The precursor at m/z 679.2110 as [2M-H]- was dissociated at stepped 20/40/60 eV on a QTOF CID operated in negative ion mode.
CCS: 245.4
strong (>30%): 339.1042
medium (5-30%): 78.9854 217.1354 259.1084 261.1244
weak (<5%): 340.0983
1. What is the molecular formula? C15H20N2O5S
2. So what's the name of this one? 3-{2-[(1-methanesulfonylpyrrolidin-2-yl)formamido]ethyl}benzoic acid
3. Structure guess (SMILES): CS(=O)(=O)N1CCCC1C(=O)NCCc1cccc(C(=O)O)c1
